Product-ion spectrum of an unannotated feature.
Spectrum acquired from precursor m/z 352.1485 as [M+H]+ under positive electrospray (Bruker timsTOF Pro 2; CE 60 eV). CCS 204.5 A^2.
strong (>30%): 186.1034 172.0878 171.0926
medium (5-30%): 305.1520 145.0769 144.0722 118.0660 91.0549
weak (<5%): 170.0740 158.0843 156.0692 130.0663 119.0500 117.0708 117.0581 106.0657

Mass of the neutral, [M+H]+ basis: 352.1485 - 1.0073 = 351.1412 Da
formula_candidates=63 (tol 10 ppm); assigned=C20H21N3OS; error=+2.0 ppm; rdbe=12
Interpreting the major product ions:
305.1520 C19H19N3O+, loss of CH3S
186.1034 C11H12N3+, loss of C9H10OS
172.0878 C10H10N3+, loss of C10H12OS
171.0926 C11H11N2+, loss of C9H11NOS
145.0769 C9H9N2+, loss of C11H13NOS
118.0660 C8H8N+, loss of C12H14N2OS
91.0549 C7H7+, loss of C13H15N3OS; benzyl/tropylium
Name: N-{1-[4-(1H-imidazol-1-yl)phenyl]ethyl}-4-[(methylsulfanyl)methyl]benzamide; Formula: C20H21N3OS; SMILES: c1cc(-n2ccnc2)ccc1C(C)NC(=O)c1ccc(CSC)cc1
